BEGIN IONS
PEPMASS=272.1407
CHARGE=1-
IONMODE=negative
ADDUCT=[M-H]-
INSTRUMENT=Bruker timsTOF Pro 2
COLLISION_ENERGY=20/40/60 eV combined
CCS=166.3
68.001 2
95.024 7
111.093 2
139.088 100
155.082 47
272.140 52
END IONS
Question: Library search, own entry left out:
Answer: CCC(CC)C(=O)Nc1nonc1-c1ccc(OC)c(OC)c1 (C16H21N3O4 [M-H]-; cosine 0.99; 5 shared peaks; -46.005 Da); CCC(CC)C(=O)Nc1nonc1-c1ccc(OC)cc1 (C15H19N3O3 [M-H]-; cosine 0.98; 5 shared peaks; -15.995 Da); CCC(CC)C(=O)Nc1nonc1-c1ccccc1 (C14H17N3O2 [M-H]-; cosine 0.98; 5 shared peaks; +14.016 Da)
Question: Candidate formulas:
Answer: C15H19N3O2 (+0.9 ppm), C10H22F3N3S (-2.5 ppm), C10H20ClN7 (+4.0 ppm), C8H16FN9O (+6.6 ppm), C13H18F3N3 (+9.9 ppm); 13 CHNOPSFCl formulas within 10 ppm
Question: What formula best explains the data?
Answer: C15H19N3O2
Question: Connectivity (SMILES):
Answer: CCC(CC)C(=O)Nc1nonc1-c1ccc(C)cc1
